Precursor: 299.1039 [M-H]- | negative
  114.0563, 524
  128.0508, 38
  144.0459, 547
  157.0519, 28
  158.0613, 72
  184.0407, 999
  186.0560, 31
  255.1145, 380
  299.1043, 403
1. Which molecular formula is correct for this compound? C16H16N2O4
2. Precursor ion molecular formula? C16H15N2O4-
3. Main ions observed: 184.0407 C11H6NO2-, 144.0459 C9H6NO-, 114.0563 C5H8NO2-
4. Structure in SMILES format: O=C(O)C1CCCN1C(=O)Cn1ccc(=O)c2ccccc21
5. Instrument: Bruker timsTOF Pro 2
6. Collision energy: 20/40/60 eV combined
7. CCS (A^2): 171.2
